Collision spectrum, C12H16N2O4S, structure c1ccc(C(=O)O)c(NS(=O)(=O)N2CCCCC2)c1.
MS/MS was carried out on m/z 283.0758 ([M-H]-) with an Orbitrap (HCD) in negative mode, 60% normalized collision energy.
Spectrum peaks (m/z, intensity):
strong (>30%): 90.035 [C6H4N-] 91.043 [C6H5N-] 134.025 [C7H4NO2-]
medium (5-30%): 41.998 106.030 [C6H4NO-]
weak (<5%): 50.003 78.035 92.051 [C6H6N-] 155.005 [C6H5NO2S-] 197.987 [C7H4NO4S-]
